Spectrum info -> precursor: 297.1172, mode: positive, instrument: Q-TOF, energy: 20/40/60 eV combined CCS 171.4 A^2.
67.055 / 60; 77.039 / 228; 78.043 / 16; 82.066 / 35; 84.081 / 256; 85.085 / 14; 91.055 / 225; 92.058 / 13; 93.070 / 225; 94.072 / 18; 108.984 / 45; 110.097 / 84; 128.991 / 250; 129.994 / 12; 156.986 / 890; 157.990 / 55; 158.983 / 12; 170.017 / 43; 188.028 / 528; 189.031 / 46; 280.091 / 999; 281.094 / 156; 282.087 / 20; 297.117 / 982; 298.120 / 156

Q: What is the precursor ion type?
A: [M+H]+
Q: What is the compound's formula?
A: C15H18ClFN2O
Q: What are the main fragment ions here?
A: 280.091 C15H16ClFNO+; 188.028 C8H8ClFNO+; 156.986 C7H3ClFO+; 128.991 C6H3ClF+; 110.097 C7H12N+; 93.070 C7H9+; 84.081 C5H10N+; 67.055 C5H7+
Q: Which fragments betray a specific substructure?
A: 84.081 = tetrahydropyridinium (piperidine type)
Q: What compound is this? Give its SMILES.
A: CN(C(=O)c1cccc(F)c1Cl)C1CC2CCC(C1)N2
